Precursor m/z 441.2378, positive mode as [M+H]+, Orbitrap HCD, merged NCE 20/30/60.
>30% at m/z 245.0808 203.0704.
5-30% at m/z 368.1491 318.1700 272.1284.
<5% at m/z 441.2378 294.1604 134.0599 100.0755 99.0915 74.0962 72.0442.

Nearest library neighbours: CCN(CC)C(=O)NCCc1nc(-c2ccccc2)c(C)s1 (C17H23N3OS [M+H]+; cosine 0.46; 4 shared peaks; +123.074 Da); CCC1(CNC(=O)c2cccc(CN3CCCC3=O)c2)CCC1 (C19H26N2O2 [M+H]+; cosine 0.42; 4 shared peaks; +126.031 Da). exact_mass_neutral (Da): 440.2311. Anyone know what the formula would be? C25H32N2O5. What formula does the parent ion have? C25H33N2O5+. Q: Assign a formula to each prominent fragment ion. 368.1491 C21H22NO5+; 318.1700 C18H24NO4+; 272.1284 C16H18NO3+; 245.0808 C14H13O4+; 203.0704 C12H11O3+. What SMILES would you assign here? CCN(CC)C(=O)C1CCC(=O)N(c2ccc(OC)cc2)C1c1ccc(OC)c(OC)c1. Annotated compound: 2-(3,4-dimethoxyphenyl)-N,N-diethyl-1-(4-methoxyphenyl)-6-oxopiperidine-3-carboxamide.
